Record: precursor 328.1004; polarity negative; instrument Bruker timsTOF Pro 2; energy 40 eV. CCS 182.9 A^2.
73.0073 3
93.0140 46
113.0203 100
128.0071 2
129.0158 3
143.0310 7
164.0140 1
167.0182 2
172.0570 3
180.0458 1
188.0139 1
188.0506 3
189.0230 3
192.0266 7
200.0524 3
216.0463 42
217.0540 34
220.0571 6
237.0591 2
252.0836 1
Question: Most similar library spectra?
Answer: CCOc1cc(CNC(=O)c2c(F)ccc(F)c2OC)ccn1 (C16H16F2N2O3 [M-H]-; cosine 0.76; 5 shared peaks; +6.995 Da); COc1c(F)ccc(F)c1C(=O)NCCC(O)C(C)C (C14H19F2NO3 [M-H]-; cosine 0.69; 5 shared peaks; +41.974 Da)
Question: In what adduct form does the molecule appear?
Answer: [M-H]-
Question: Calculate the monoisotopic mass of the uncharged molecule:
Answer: 329.1075
Question: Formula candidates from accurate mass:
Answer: C15H17F2NO5 (+0.6 ppm), C11H24NO6PS (+4.5 ppm), C14H21ClN3O2P (+5.1 ppm), C12H25Cl2N3OS (-5.7 ppm); 57 CHNOPSFCl formulas within 10 ppm
Question: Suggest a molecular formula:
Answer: C15H17F2NO5
Question: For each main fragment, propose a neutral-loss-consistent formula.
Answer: 216.0463 C12H7FNO2-; 192.0266 C10H4F2NO-; 143.0310 C7H5F2O-; 113.0203 C6H3F2-; 93.0140 C6H2F-
Question: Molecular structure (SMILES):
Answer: COCC1(C(=O)O)CCN(C(=O)c2c(F)ccc(F)c2OC)C1
